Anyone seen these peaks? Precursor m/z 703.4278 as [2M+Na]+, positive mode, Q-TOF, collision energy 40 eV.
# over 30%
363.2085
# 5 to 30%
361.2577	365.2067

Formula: C18H32N2O2S
